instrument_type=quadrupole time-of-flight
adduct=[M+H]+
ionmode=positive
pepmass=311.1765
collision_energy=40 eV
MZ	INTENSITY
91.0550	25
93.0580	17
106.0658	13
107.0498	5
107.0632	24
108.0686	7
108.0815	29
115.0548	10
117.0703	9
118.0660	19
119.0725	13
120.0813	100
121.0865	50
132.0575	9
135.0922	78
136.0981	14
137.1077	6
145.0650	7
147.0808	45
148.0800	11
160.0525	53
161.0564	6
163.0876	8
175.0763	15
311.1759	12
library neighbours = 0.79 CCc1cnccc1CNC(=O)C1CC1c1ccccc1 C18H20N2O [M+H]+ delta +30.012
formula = C19H22N2O2
diagnostic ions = 91.0550 = benzyl/tropylium
groups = amide, methoxy, benzene ring, pyridine
smiles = CCc1cnccc1CNC(=O)C1CC1c1ccccc1OC
